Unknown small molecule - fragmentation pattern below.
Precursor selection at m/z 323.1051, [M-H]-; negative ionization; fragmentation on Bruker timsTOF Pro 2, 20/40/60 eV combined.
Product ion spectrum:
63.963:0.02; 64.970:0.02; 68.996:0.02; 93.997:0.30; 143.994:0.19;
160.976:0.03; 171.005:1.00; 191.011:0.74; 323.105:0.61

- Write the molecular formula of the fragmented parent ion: C13H18F3N2O2S-
- Write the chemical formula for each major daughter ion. 171.005 C3H5F2N2O2S-, 143.994 C2H4F2NO2S-, 93.997 CH4NO2S-
- Fragment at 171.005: C3H5F2N2O2S-
- Proposed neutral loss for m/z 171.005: C10H13F
- Molecular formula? C13H19F3N2O2S
- How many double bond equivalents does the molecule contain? 4
- Notes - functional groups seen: sulfonamide; benzene ring; trifluoromethyl
- SMILES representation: Cc1ccc(CC(C)N(C)S(=O)(=O)NCC(F)(F)F)cc1
